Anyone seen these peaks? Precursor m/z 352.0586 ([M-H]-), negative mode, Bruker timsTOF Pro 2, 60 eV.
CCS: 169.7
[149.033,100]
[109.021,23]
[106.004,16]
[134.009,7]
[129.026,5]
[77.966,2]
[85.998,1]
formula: C12H14F3N3O4S
smiles: COCC(NS(=O)(=O)c1cn(C)nc1C(F)(F)F)c1ccco1
